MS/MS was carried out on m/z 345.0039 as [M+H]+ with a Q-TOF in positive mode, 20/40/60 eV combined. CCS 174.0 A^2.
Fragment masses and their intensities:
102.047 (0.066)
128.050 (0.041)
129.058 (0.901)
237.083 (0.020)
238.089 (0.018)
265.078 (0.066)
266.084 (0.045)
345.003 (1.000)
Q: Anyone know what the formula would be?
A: C16H10BrFN2O
Q: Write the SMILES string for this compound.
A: O=C(Nc1cc(F)ccc1Br)c1ccc2ncccc2c1
